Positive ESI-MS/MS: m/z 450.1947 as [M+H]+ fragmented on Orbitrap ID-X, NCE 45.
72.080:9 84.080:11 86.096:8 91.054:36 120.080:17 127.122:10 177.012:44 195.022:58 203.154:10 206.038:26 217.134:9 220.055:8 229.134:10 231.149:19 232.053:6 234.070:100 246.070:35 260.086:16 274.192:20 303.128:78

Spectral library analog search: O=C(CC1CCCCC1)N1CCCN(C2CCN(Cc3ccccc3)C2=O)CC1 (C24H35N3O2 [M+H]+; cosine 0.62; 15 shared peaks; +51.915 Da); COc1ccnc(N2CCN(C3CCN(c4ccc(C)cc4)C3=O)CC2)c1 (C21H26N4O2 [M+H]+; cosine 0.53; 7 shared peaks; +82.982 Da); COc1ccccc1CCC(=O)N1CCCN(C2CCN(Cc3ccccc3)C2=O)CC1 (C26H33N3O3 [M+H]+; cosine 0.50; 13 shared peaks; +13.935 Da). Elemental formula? C24H27N5O2S. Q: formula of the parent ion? C24H28N5O2S+. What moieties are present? amide; lactam; tertiary amine; benzene ring; thiophene; pyrazole. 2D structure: O=C(c1cc(-c2cccs2)[nH]n1)N1CCCN(C2CCN(Cc3ccccc3)C2=O)CC1. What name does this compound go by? 1-BENZYL-3-{4-[3-(THIOPHEN-2-YL)-1H-PYRAZOLE-5-CARBONYL]-1,4-DIAZEPAN-1-YL}PYRROLIDIN-2-ONE.
